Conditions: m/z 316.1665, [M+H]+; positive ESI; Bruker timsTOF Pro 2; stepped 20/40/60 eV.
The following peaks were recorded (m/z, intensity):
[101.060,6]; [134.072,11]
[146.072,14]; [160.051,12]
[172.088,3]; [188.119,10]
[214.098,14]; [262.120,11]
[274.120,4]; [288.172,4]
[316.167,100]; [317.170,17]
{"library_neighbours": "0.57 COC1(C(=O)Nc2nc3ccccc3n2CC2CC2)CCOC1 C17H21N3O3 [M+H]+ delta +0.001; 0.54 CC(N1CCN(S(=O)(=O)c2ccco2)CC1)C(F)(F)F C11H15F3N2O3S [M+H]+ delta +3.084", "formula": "C17H21N3O3", "smiles": "CC1OCCOC1C(=O)Nc1nc2ccccc2n1CC1CC1"}
